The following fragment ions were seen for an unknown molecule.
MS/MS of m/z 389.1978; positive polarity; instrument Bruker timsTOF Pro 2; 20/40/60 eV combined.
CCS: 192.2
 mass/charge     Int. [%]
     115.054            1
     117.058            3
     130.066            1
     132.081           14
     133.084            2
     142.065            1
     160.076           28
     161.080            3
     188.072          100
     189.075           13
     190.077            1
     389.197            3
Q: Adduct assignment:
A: [M+H]+
Q: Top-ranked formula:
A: C23H24N4O2
Q: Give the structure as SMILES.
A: c1cccc(C(=O)N2CCN(Cc3ccc(C#N)cc3)CC2)c1N1CCCC1=O
